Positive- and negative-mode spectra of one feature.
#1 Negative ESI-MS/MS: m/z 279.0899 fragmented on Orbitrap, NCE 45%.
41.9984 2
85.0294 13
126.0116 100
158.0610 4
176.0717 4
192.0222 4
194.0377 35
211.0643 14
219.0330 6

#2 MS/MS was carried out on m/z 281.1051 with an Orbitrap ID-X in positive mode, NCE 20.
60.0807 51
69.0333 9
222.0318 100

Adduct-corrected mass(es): 280.0972 from 279.0899 as [M-H]-, 280.0978 from 281.1051 as [M+H]+.
Q: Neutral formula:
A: C14H17ClN2O2
Q: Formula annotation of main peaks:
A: from the [M+H]+ precursor, 222.0318 C11H9ClNO2+; 69.0333 C4H5O+; 60.0807 C3H10N+
Q: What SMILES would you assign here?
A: CC(C)NC(=O)c1ccc(Cl)cc1NC(=O)C1CC1
